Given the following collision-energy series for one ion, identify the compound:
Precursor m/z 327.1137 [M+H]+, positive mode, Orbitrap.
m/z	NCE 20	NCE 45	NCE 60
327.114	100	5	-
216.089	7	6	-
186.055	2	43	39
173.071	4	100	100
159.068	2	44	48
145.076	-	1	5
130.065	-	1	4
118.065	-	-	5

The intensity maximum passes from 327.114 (C18H16FN2O3+) at low energy to 173.071 (C10H9N2O+) at high energy.
Fragments	186.055 C11H8NO2+, 173.071 C10H9N2O+, 159.068 C10H9NO+
Formula	C18H15FN2O3
Smiles	O=C(COc1ccc(F)cc1)NCc1ccnc(-c2ccco2)c1
